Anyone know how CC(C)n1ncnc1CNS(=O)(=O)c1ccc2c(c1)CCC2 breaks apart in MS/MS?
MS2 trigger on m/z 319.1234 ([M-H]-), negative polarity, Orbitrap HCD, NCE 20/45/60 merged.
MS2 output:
TALL (above 30% of base peak): 319.1235 [C15H19N4O2S-], 196.0440 [C9H10NO2S-], 83.0611 | MEDIUM (5-30%): 277.0767 [C12H13N4O2S-], 181.0329 [C9H9O2S-], 132.0818, 68.0250 [C2H2N3-], 41.0141 | SHORT (below 5%): 67.0298 [C3H3N2-], 63.9621 [O2S-]
